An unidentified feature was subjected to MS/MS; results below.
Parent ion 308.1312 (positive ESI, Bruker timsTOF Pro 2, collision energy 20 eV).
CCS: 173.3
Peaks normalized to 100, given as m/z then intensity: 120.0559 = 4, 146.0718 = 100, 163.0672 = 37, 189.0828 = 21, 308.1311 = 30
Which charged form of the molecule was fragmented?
[M+H]+
Formula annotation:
C17H14FN5
Any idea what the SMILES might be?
CC(Nc1ccnc2cc(F)ccc12)c1nnc2ccccn12
